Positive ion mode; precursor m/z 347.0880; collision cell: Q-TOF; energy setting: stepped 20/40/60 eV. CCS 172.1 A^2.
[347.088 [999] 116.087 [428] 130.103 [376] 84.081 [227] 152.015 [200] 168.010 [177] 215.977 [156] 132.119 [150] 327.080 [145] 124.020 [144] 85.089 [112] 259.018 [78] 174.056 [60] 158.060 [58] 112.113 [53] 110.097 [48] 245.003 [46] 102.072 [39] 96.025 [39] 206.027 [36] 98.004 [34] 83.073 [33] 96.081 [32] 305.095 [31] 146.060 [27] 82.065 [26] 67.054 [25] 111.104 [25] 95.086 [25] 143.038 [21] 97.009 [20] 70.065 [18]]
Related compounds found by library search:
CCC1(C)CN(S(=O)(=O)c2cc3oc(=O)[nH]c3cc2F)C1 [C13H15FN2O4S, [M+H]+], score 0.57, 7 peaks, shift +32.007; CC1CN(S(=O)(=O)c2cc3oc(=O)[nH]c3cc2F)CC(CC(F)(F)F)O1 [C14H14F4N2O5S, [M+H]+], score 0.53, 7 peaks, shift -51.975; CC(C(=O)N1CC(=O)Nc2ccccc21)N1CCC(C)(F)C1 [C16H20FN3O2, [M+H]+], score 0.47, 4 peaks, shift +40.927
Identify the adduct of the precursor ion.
[M+H]+
neutral_monoisotopic_mass:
346.0799
Assigned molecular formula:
C14H16F2N2O4S
Assigned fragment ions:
130.103 C7H13FN+, 116.087 C6H11FN+, 84.081 C5H10N+
Output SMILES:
O=c1[nH]c2cc(F)c(S(=O)(=O)N3CCCC(CCF)C3)cc2o1
Which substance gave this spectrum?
5-fluoro-6-{[3-(2-fluoroethyl)piperidin-1-yl]sulfonyl}-2,3-dihydro-1,3-benzoxazol-2-one
